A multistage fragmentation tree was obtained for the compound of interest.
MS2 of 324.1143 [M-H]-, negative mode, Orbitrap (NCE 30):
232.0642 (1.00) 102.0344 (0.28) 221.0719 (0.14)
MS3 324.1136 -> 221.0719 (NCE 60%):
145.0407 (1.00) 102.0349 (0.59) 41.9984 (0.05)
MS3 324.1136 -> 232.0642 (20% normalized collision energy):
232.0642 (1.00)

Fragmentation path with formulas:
C21H14N3O- -(C7H5N)-> C14H9N2O-
C21H14N3O- -(C6H6N)-> C15H8N2O-
Empirical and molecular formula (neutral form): C21H15N3O. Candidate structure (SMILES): N#Cc1ccc(C=Nc2ccccc2C(=O)Nc2ccccc2)cc1. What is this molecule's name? 2-[(4-cyanobenzylidene)amino]-N-phenylbenzamide.
